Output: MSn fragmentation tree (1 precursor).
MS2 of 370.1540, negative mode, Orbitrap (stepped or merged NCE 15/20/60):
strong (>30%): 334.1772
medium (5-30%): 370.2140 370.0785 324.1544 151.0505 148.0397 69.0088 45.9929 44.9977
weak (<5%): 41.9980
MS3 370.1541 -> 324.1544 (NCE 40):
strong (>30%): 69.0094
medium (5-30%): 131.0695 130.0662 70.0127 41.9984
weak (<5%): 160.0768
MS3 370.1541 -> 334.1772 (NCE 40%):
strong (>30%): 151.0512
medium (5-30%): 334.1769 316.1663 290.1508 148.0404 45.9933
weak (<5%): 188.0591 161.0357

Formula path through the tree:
C17H25ClN3O4- -(ClH)-> C17H24N3O4-
ADDUCT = [M+Cl]-
FORMULA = C17H25N3O4
SMILES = Cc1c(NC(=O)C(C)N2CCCC(C(C)O)C2)cccc1[N+](=O)[O-]
